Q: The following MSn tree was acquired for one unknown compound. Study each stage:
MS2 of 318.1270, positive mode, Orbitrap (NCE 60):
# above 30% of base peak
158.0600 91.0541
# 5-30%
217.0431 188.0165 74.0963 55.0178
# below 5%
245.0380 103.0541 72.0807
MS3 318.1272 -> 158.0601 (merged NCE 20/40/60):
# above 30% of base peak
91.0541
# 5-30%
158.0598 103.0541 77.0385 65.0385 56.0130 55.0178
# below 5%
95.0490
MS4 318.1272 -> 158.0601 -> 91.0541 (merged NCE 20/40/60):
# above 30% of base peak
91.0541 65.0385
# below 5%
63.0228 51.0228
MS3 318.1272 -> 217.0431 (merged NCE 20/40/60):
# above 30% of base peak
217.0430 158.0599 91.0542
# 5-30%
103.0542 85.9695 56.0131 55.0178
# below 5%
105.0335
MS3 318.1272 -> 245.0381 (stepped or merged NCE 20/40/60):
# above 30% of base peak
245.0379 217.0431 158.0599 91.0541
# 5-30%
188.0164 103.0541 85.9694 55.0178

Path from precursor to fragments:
C16H20N3O2S+ -(C5H11NO)-> C11H9N2OS+
C16H20N3O2S+ -(C4H11N)-> C12H9N2O2S+
Fragmented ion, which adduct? [M+H]+
Formula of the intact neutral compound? C16H19N3O2S
Structure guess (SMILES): CCN(CC)C(=O)CSc1nc(=O)cc(-c2ccccc2)[nH]1
